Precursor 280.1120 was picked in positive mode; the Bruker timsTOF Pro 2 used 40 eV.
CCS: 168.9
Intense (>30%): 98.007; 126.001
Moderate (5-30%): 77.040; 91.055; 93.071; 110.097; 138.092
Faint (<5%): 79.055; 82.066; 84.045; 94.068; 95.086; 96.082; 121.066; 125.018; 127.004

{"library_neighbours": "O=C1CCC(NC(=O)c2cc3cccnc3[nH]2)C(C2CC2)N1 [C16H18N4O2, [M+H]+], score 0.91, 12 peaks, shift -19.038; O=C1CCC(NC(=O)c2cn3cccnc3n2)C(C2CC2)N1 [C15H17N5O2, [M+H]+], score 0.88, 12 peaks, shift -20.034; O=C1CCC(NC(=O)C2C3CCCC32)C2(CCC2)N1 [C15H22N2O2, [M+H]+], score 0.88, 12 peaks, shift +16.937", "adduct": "[M+H]+", "candidate_formulas": "C21H13N (-0.3 ppm), C13H14F5N (+0.3 ppm), C13H17N3O2S (+2.1 ppm), C8H17F4N3OS (+6.7 ppm); 23 CHNOPSFCl formulas within 10 ppm", "formula": "C13H17N3O2S", "fragments": "138.092 C8H12NO+, 126.001 C5H4NOS+, 110.097 C7H12N+, 98.007 C4H4NS+, 93.071 C7H9+", "smiles": "Cc1cc(C(=O)NC2CCC(=O)NC2C2CC2)ns1", "name": "N-(2-cyclopropyl-6-oxopiperidin-3-yl)-5-methyl-1,2-thiazole-3-carboxamide"}
